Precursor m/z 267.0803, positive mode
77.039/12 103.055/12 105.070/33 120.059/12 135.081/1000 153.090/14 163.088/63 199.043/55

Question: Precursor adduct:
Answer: [M+H]+
Question: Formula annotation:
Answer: C12H14N2O3S
Question: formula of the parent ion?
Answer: C12H15N2O3S+
Question: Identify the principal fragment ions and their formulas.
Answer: 199.043 C9H11O3S+, 135.081 C9H11O+, 105.070 C8H9+
Question: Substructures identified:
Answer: methoxy, benzene ring, pyrazole
Question: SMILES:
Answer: COc1cc(S(=O)(=O)n2cccn2)c(C)cc1C
Question: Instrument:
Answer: Bruker timsTOF Pro 2
Question: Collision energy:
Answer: 20 eV
Question: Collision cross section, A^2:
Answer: 156.2
